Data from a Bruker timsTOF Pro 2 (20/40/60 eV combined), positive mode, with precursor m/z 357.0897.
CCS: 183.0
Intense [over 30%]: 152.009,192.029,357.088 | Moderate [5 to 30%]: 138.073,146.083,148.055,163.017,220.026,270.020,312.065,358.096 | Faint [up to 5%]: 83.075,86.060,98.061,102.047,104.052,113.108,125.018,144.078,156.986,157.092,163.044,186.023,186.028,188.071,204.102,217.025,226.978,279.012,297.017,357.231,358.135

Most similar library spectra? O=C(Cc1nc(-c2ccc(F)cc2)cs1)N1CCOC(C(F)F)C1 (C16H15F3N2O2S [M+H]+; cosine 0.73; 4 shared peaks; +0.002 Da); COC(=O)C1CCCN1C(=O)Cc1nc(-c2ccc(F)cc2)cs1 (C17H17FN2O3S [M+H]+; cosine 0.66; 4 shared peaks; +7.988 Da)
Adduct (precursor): [M+H]+
Formulas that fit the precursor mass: C13H16F4N2O3S (+1.8 ppm), C12H21ClF4O3S (-3.3 ppm), C11H16N8O2S2 (-3.8 ppm), C8H17ClF4N6OS (+4.2 ppm); 130 CHNOPSFCl formulas within 10 ppm
Best-fit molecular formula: C13H16F4N2O3S
Best-matching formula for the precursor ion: C13H17F4N2O3S+
Propose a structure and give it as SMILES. CCCCN(CC(N)=O)S(=O)(=O)c1ccc(F)c(C(F)(F)F)c1
